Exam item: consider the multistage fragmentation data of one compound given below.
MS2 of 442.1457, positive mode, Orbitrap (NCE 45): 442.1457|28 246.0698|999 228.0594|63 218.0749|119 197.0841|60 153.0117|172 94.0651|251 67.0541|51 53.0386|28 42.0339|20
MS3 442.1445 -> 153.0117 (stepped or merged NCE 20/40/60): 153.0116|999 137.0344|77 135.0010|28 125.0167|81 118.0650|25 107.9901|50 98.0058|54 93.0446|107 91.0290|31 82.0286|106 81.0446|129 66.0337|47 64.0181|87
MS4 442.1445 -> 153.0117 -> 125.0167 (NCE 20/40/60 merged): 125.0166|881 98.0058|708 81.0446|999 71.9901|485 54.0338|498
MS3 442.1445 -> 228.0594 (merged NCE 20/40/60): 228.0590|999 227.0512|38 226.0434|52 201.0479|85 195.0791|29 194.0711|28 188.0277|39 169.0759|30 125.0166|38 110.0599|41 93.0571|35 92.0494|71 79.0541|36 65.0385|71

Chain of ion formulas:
C22H25ClN5OS+ -(C10H15ClN2O)-> C12H10N3S+
1. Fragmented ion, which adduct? [M+H]+
2. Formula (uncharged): C22H24ClN5OS
3. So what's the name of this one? 1-(3-CHLOROPHENYL)-4-(1-{[1,3]THIAZOLO[5,4-B]PYRIDIN-2-YL}PIPERIDINE-3-CARBONYL)PIPERAZINE
4. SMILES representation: O=C(C1CCCN(c2nc3cccnc3s2)C1)N1CCN(c2cccc(Cl)c2)CC1
